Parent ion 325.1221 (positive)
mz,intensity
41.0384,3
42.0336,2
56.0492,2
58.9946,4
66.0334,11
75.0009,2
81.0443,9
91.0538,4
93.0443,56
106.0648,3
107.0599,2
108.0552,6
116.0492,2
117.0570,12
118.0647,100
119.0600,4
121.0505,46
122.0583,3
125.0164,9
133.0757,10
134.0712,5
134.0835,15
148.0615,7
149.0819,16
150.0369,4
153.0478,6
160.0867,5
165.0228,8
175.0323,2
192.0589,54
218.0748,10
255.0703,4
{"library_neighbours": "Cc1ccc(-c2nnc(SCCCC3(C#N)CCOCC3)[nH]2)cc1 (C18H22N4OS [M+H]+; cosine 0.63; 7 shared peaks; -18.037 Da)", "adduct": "[M+H]+", "candidate_formulas": "C13H14F2N6O2 (+0.6 ppm), C23H16O2 (-0.6 ppm), C16H16N6S (-2.8 ppm); 31 CHNOPSFCl formulas within 5 ppm", "formula": "C16H16N6S", "fragments": "93.0443 C5H5N2+; 91.0538 C7H7+; 81.0443 C4H5N2+; 66.0334 C4H4N+", "rdbe": "12", "smiles": "CCn1nc(C)cc1-c1nn2c(-c3ccc(C)cc3)nnc2s1", "instrument": "Orbitrap ID-X", "collision_energy": "NCE 60%"}
